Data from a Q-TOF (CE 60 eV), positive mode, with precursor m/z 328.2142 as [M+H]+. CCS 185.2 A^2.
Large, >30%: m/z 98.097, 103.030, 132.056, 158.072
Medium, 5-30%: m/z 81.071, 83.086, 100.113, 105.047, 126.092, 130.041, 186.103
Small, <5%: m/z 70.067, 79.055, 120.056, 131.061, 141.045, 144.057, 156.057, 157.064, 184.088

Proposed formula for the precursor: C18H26N5O+
Fragmentation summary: 158.072 C9H8N3+; 132.056 C7H6N3+; 126.092 C7H12NO+; 105.047 C6H5N2+; 103.030 C6H3N2+; 100.113 C6H14N+; 98.097 C6H12N+; 83.086 C6H11+
Deduce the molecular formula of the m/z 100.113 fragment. C6H14N+
Formula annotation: C18H25N5O
Structure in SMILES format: N#Cc1ccc(N2CCC(NC(=O)N3CCCCCC3)CC2)nc1
